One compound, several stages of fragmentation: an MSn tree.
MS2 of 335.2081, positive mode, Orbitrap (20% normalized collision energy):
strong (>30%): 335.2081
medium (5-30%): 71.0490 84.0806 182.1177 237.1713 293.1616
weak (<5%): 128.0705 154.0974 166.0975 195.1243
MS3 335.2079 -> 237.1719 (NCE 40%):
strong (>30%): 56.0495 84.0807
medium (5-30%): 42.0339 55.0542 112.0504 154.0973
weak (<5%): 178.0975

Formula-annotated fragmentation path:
C17H27N4O3+ -(C5H6O2)-> C12H21N4O+
Question: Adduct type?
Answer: [M+H]+
Question: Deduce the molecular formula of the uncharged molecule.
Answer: C17H26N4O3
Question: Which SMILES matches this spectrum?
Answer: CCCOc1nccnc1NC1CCN(C(=O)C2CCCO2)CC1
Question: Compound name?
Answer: N-[1-(OXOLANE-2-CARBONYL)PIPERIDIN-4-YL]-3-PROPOXYPYRAZIN-2-AMINE
